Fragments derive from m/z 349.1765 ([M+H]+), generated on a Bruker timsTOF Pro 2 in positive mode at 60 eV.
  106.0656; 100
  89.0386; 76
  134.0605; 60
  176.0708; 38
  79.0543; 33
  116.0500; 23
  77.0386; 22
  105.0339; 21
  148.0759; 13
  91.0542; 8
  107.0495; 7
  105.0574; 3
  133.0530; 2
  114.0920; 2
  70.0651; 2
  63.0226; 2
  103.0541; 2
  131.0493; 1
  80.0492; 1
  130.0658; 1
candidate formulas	C15H25FN2O6 (-1.3 ppm), C18H24N2O5 (+2.0 ppm), C11H27ClF2N6S (+5.1 ppm), C14H26FN4O3P (-9.9 ppm); 54 CHNOPSFCl formulas within 10 ppm
formula	C18H24N2O5
fragments	176.0708 C10H10NO2+; 134.0605 C8H8NO+; 106.0656 C7H8N+; 89.0386 C7H5+; 79.0543 C6H7+
smiles	CC(=O)NCc1ccc(C(=O)N(CCC(=O)O)CC2CCCO2)cc1
